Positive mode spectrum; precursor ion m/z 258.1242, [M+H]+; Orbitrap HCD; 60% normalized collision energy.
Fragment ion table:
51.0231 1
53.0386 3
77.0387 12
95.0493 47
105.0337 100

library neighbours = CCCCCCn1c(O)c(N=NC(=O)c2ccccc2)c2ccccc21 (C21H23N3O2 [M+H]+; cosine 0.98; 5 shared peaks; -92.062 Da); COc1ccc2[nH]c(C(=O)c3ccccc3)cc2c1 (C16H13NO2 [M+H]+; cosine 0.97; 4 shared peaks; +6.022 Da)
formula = C14H15N3O2
fragments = 105.0337 C7H5O+; 77.0387 C6H5+
smiles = o1c(C)nnc1C1CCCN1C(=O)c1ccccc1
